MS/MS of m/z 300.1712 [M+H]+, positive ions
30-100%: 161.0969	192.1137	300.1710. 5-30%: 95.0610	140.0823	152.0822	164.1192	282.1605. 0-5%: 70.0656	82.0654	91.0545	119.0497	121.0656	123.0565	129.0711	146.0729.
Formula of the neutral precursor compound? C17H21N3O2
SMILES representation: COc1ccc(C2CCCN2C(=O)Cn2cc(C)cn2)cc1
Proposed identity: 1-[2-(4-methoxyphenyl)pyrrolidin-1-yl]-2-(4-methyl-1H-pyrazol-1-yl)ethan-1-one
Which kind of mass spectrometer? Bruker timsTOF Pro 2
Collision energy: 20 eV
Collision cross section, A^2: 170.2
